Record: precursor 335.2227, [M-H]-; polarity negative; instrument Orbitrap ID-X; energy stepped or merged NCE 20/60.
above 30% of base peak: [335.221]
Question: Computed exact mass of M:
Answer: 336.2301
Question: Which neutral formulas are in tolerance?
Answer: C20H32O4 (-0.2 ppm), C14H33N4O3P (+2.8 ppm), C11H26F2N10 (-3.0 ppm); 10 CHNOPSFCl formulas within 5 ppm
Question: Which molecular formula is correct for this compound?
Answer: C20H32O4
